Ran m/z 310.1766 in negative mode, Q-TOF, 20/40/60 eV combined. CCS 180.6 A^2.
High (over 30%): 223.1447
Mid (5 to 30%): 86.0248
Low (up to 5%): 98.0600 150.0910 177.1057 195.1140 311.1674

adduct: [M-H]-
formula: C15H25N3O4
groups: amide, carbamate
smiles: C(C)NC(=O)C1(NC(=O)CCN2CCOC2=O)CCCCC1
